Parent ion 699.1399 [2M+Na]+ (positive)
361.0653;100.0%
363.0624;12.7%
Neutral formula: C15H18N2O3S2
Instrument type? Bruker timsTOF Pro 2
Which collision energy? 40 eV
Collision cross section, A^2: 242.7
